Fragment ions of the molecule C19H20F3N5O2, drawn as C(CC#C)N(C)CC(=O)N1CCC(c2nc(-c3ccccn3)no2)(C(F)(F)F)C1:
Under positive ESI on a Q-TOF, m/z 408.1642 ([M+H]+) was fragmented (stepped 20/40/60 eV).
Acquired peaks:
strong (>30%): 81.057 96.081 [C6H10N+] 408.165 [C19H21F3N5O2+]
medium (5-30%): 80.050 [C5H6N+] 94.065 [C6H8N+]
weak (<5%): 79.054 [C6H7+] 297.096 [C13H12F3N4O+] 368.133 [C16H17F3N5O2+]
